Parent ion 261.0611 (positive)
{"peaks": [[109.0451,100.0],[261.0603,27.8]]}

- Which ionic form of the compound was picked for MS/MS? [M+H]+
- Formula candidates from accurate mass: C11H16O3S2 (-1.0 ppm), C10H12O8 (+2.3 ppm), C12H9FN4S (+2.4 ppm), C8H15ClF2N2OS (-9.0 ppm); 34 CHNOPSFCl formulas within 10 ppm
- Best-fit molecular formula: C12H9FN4S
- Major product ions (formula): 109.0451 C7H6F+
- In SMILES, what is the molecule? Fc1cccc(CSc2ncnc3[nH]cnc23)c1
- What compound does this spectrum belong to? 6-{[(3-fluorophenyl)methyl]sulfanyl}-9H-purine
- Instrument: Bruker timsTOF Pro 2
- CE: 20 eV
- CCS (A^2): 158.5
